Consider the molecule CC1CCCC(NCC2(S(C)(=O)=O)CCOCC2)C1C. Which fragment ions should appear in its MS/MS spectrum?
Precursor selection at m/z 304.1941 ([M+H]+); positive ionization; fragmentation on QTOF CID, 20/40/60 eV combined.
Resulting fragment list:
- intense, > 30 %: 304.1947
- moderate, 5–30 %: 69.0702, 97.0651, 111.1172, 114.0917, 194.0850
- faint, ≤ 5 %: 67.0545, 79.0545
